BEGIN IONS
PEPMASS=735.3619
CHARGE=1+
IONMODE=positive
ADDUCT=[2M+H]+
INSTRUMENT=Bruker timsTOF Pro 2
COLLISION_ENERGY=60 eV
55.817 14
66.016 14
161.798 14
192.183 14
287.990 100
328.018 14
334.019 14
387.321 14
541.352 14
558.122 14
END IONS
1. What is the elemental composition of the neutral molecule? C22H25NO4
2. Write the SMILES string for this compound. COC(=O)C1(NC(=O)c2ccc(COc3ccccc3)cc2)CCCCC1
